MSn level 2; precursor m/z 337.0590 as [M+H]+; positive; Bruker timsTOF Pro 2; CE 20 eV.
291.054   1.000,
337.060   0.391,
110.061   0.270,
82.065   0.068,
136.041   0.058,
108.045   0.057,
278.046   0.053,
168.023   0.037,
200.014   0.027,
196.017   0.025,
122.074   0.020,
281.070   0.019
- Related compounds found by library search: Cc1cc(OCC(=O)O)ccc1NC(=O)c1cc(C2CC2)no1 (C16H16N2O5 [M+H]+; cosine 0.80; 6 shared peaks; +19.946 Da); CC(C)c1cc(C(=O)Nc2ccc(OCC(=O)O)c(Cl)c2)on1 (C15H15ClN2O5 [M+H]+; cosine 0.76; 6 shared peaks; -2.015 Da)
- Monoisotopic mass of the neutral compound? 336.0513
- What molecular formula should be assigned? C15H13ClN2O5
- Elemental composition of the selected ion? C15H14ClN2O5+
- In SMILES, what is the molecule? O=C(O)COc1ccc(NC(=O)c2cc(C3CC3)no2)cc1Cl
- State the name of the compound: 2-[2-chloro-4-(3-cyclopropyl-1,2-oxazole-5-amido)phenoxy]acetic acid
